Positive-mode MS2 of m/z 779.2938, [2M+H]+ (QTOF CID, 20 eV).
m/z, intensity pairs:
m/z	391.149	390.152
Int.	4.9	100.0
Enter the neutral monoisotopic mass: 389.1439. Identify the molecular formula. C21H21F2NO4.
